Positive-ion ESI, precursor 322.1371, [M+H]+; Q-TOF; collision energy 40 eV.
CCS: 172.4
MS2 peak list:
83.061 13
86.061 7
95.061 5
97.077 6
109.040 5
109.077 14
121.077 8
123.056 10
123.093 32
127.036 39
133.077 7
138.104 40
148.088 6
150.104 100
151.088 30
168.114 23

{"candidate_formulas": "C17H21FNO2P (+1.3 ppm), C14H22F2NO3P (-2.2 ppm), C16H17F2N3O2 (+2.9 ppm), C19H16FN3O (+6.5 ppm), C21H17F2N (-9.6 ppm); 41 CHNOPSFCl formulas within 10 ppm", "formula": "C16H17F2N3O2", "groups": "amide, benzene ring, imidazole, aryl fluoride", "name": "2-(3,4-difluorophenyl)-N-[(2S,3S)-2-(1-methyl-1H-imidazol-2-yl)oxolan-3-yl]acetamide", "smiles": "Cn1ccnc1C1OCCC1NC(=O)Cc1ccc(F)c(F)c1"}
